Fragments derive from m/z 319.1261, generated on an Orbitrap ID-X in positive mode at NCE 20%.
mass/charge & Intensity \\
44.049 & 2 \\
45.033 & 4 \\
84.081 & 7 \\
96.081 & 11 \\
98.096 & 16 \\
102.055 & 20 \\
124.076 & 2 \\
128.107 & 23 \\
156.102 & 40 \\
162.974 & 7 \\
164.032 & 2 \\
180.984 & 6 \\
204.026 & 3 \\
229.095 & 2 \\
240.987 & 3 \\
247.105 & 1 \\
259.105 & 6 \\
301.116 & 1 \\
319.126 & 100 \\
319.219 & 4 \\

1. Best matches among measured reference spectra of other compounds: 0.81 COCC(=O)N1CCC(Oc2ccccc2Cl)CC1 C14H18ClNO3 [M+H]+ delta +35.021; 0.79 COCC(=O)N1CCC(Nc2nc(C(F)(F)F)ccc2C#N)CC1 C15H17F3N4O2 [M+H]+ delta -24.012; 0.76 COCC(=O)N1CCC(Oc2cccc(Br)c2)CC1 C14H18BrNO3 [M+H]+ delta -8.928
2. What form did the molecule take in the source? [M+H]+
3. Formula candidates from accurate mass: C11H22Cl2F2N4 (-0.4 ppm), C10H16F2N8S (+0.5 ppm), C14H17F3N2O3 (-1.0 ppm), C12H22N4O2S2 (+1.3 ppm), C10H23ClN2O7 (-1.7 ppm); 29 CHNOPSFCl formulas within 5 ppm
4. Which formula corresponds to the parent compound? C14H17F3N2O3
5. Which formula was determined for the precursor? C14H18F3N2O3+
6. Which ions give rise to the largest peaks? 259.105 C12H14F3N2O+; 156.102 C8H14NO2+; 128.107 C7H14NO+; 102.055 C4H8NO2+; 98.096 C6H12N+; 96.081 C6H10N+; 84.081 C5H10N+; 45.033 C2H5O+
7. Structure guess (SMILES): COCC(=O)N1CCC(COc2cccc(C(F)(F)F)n2)C1
